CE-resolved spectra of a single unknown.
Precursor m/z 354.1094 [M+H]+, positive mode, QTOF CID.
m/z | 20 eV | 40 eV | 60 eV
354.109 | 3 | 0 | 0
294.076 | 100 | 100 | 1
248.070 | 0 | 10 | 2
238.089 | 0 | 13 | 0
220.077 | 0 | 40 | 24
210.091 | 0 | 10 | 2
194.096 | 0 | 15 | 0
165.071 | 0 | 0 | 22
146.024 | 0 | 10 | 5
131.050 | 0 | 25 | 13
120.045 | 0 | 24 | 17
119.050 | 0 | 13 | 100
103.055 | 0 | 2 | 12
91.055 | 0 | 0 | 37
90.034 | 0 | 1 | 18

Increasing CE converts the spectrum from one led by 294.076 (C17H12NO4+) to one led by 119.050 (C8H7O+).
FORMULA: C18H15N3O5
SMILES: NC(=O)NC(=O)c1cccc(NC(=O)C2Cc3ccccc3C(=O)O2)c1
NAME: N-{3-[(carbamoylamino)carbonyl]phenyl}-1-oxo-3,4-dihydro-1H-2-benzopyran-3-carboxamide
